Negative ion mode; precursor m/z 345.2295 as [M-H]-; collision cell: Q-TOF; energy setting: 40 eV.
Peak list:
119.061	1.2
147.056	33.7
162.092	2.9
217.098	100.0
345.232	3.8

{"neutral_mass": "346.2369", "precursor_ion": "C19H29N4O2-", "fragments": "217.098 C12H13N2O2-, 147.056 C8H7N2O-", "formula": "C19H30N4O2", "rdbe": "7", "groups": "amide; tertiary amine; urea; benzene ring; piperidine", "smiles": "CC(C)C(=O)Nc1cccc(CNC(=O)N2CCCC(N(C)C)C2)c1", "name": "3-(dimethylamino)-N-{[3-(2-methylpropanamido)phenyl]methyl}piperidine-1-carboxamide"}
